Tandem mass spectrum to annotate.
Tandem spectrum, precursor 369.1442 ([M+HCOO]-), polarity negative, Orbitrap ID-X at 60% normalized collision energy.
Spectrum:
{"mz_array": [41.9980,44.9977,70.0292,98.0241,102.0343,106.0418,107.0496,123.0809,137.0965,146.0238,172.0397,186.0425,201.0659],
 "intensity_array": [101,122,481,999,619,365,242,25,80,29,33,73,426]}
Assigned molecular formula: C19H20N2O3. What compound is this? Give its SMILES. COc1ccc(CC(C)(O)CNC(=O)c2cccc(C#N)c2)cc1.
